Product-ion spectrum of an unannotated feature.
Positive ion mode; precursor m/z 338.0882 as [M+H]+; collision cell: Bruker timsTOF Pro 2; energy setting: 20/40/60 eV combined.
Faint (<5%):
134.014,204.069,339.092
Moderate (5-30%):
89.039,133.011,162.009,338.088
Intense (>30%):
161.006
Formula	C16H19NO3S2
Smiles	S(C)(=O)(=O)C1CCCN(C(=O)c2cc3ccccc3s2)CC1
